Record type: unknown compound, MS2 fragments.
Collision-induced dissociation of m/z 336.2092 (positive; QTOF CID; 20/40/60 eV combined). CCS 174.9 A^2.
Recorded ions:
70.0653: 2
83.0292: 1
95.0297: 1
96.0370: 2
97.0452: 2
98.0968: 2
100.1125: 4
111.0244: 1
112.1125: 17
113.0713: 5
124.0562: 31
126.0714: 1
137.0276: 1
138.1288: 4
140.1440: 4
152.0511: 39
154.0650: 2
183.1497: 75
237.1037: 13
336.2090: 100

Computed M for [M+H]+: 336.2092 - 1.0073 = 335.2019
Of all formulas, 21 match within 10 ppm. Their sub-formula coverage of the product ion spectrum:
C18H26FN3O2 +3.0 ppm, 97%
C11H23F2N9O +7.6 ppm, 73%
C13H29N5O3S +8.4 ppm, 72%
Formula C18H26FN3O2 matches the most product ion signal (+3.0 ppm, 7 rings plus double bonds).
Major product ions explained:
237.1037 C12H14FN2O2+, loss of C6H13N
183.1497 C10H19N2O+, loss of C8H8FNO
152.0511 C8H7FNO+, loss of C10H20N2O
124.0562 C7H7FN+, loss of C11H20N2O2
112.1125 C7H14N+, loss of C11H13FN2O2
Possible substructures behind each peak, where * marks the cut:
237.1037 *CCCNC(=O)C(=O)N(C)c1ccc(F)cc1
183.1497 *C(=O)NCCCN1CCC(C)CC1
152.0511 *C(=O)N(C)c1ccc(F)cc1
124.0562 *N(C)c1ccc(F)cc1
The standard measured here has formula C18H26FN3O2 and structure CC1CCN(CCCNC(=O)C(=O)N(C)c2ccc(F)cc2)CC1.
